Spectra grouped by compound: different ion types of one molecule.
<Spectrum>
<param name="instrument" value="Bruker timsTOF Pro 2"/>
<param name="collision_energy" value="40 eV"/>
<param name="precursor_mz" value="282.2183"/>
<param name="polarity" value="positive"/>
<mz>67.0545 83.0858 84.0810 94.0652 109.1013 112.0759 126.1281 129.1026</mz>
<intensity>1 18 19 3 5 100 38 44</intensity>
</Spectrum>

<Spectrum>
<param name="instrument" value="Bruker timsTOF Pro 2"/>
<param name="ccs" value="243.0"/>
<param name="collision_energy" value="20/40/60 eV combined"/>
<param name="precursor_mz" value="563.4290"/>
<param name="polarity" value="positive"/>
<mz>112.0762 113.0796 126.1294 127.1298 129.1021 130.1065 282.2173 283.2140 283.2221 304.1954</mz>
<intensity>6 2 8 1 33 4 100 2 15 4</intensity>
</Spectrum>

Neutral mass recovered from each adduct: 281.2110 from 282.2183 as [M+H]+; 281.2109 from 563.4290 as [2M+H]+.
1. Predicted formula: C15H27N3O2
2. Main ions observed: from the [2M+H]+ precursor, 282.2173 C15H28N3O2+, 129.1021 C6H13N2O+, 126.1294 C8H16N+, 112.0762 C6H10NO+
3. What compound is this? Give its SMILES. NC(=O)C1CCN(C(=O)C(N)CC2CCCCC2)CC1
4. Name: 1-(2-amino-3-cyclohexylpropanoyl)piperidine-4-carboxamide
